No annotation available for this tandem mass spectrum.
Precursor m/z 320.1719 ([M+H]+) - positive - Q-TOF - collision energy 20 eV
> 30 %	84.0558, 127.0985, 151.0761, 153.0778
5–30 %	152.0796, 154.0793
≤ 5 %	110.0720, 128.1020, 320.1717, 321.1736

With [M+H]+ as the ion type, we get M = 320.1719 - 1.0073 = 319.1646.
Accurate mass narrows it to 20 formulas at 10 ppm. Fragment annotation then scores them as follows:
C15H21N5O3 +0.6 ppm, 98%
C12H22FN5O4 -3.0 ppm, 98%
C9H22N9O2P +3.8 ppm, 98%
Parsimony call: C15H21N5O3 (+0.6 ppm, RDBE 8) beats C12H22FN5O4, which covers the fragments equally but needs more heteroatom kinds.
Can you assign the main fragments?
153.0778 C6H9N4O+, loss of C9H13NO2
151.0761 C9H11O2+, loss of C6H11N5O
127.0985 C5H11N4+, loss of C10H11NO3
110.0720 C5H8N3+, loss of C10H14N2O3
84.0558 C3H6N3+, loss of C12H16N2O3
Bond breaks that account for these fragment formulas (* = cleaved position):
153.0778 *C(=O)NC(C)c1nncn1C
151.0761 *Cc1ccc(OC)c(OC)c1
127.0985 *NC(C)c1nncn1C
110.0720 *C(C)c1nncn1C
Identification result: 1-[(3,4-dimethoxyphenyl)methyl]-3-[1-(4-methyl-4H-1,2,4-triazol-3-yl)ethyl]urea (C15H21N5O3) with SMILES COc1ccc(CNC(=O)NC(C)c2nncn2C)cc1OC.
